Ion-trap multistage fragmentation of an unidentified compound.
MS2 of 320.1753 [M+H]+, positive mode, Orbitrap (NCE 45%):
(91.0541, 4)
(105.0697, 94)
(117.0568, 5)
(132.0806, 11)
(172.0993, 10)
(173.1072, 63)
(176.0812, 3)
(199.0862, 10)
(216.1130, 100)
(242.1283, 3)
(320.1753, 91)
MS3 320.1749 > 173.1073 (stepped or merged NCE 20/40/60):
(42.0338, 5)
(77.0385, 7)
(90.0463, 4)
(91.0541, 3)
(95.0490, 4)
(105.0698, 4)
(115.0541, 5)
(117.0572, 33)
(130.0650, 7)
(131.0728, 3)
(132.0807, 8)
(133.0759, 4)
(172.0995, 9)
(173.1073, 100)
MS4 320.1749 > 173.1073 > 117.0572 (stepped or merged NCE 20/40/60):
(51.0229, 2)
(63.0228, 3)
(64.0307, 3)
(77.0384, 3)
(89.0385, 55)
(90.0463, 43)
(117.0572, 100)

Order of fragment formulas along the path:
C20H22N3O+ -(C9H9NO)-> C11H13N2+ -(C3H6N)-> C8H7N+
Question: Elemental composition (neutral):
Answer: C20H21N3O
Question: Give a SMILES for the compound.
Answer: Cc1cc(C)n(-c2ccc(C(=O)NC(C)c3ccccc3)cc2)n1
